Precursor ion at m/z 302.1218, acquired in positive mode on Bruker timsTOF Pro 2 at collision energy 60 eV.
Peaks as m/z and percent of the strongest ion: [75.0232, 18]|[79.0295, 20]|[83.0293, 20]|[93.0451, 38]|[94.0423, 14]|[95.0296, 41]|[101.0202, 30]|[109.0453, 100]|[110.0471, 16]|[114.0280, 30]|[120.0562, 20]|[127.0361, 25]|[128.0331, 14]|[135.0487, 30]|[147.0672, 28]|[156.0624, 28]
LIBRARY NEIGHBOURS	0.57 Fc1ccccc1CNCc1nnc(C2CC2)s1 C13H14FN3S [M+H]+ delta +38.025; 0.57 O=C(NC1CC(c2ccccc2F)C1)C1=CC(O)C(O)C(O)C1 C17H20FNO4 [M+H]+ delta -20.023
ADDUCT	[M+H]+
FORMULA	C15H13F2N5
FRAGMENTS	156.0624 C8H8F2N+; 147.0672 C7H7N4+; 127.0361 C7H5F2+; 120.0562 C6H6N3+; 114.0280 C6H4F2+; 109.0453 C7H6F+; 95.0296 C6H4F+; 79.0295 C4H3N2+
SMILES	N#Cc1nccnc1N1CCN(c2cc(F)ccc2F)CC1
